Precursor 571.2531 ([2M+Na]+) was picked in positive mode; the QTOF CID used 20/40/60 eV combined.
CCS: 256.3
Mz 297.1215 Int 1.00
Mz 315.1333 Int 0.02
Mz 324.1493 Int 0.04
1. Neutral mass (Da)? 274.1317
2. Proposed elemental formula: C15H18N2O3
